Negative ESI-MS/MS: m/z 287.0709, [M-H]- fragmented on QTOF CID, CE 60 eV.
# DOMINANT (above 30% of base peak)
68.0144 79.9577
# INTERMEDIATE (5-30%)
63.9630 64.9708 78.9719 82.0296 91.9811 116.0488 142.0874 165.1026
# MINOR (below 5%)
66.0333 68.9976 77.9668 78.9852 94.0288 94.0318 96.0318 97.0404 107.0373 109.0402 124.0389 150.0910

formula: C11H16N2O5S
groups: carboxylic acid, sulfonamide, piperidine
smiles: O=C(O)CC1CCCCN1S(=O)(=O)Cc1ccon1
